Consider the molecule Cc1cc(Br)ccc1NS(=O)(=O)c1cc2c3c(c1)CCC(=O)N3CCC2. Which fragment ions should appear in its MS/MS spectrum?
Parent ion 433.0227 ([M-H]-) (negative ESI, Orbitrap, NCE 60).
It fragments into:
strong (>30%): 184.0761 [C12H10NO-] 186.0917 [C12H12NO-] 250.0535 [C12H12NO3S-]
medium (5-30%): 63.9619 [O2S-] 78.9183 [Br-] 202.0866
weak (<5%): 182.0604 183.9760 [C7H7BrN-] 200.0710 204.1022 230.0814 433.0227 [C19H18BrN2O3S-]
